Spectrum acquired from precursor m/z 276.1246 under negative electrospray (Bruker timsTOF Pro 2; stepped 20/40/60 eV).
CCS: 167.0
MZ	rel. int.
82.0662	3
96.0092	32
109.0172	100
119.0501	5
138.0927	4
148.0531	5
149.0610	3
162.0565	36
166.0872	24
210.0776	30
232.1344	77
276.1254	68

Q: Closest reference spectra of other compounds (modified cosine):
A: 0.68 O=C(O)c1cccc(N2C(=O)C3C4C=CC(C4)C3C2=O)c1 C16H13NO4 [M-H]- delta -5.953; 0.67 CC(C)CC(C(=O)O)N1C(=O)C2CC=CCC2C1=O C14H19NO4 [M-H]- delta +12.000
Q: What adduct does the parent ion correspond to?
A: [M-H]-
Q: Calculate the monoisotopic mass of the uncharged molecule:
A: 277.1314
Q: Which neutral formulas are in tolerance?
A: C15H19NO4 (+1.7 ppm), C12H20FNO5 (-2.4 ppm), C16H15N5 (-3.1 ppm), C8H16FN7O3 (+7.3 ppm); 15 CHNOPSFCl formulas within 10 ppm
Q: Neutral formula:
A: C15H19NO4
Q: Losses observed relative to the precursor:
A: CO2 (carbon dioxide) to 232.1344
Q: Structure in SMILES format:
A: C12C=CC(C1)C1C(=O)N(C(CC(C)C)C(=O)O)C(=O)C21
Q: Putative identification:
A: 2-{3,5-dioxo-4-azatricyclo[5.2.1.0,2,6]dec-8-en-4-yl}-4-methylpentanoic acid
